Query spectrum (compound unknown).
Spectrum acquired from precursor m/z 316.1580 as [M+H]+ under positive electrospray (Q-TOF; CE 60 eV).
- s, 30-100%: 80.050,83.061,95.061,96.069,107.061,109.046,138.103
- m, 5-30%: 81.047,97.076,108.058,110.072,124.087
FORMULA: C16H18FN5O
SMILES: Cc1ccc(-c2noc(C(C)Nc3cnn(C)c3C)n2)cc1F
NAME: N-{1-[3-(3-fluoro-4-methylphenyl)-1,2,4-oxadiazol-5-yl]ethyl}-1,5-dimethyl-1H-pyrazol-4-amine
